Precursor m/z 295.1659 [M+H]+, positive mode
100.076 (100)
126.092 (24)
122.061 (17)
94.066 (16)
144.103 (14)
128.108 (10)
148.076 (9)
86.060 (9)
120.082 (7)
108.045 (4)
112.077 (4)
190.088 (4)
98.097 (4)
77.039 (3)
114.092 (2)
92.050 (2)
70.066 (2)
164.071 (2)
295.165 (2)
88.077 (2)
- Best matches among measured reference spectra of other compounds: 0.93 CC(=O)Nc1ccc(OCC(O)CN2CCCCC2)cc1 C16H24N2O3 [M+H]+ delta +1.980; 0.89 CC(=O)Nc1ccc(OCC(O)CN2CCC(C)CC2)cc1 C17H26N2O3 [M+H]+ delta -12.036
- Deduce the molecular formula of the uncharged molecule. C15H22N2O4
- Annotate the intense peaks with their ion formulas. 144.103 C7H14NO2+, 126.092 C7H12NO+, 122.061 C7H8NO+, 100.076 C5H10NO+, 94.066 C6H8N+
- Connectivity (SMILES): CC(=O)Nc1ccc(OCC(O)CN2CCOCC2)cc1
- Instrument: Bruker timsTOF Pro 2
- Energy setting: 40 eV
- CCS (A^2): 171.4
